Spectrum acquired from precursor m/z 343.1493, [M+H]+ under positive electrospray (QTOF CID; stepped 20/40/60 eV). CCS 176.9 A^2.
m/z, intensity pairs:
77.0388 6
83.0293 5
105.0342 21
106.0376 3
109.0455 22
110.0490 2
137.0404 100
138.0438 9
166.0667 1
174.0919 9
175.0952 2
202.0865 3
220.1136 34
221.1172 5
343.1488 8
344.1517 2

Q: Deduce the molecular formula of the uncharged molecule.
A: C16H23FN2O3S
Q: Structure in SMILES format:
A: CCN(C1CCN(C(=O)c2cc(C)ccc2F)CC1)S(C)(=O)=O
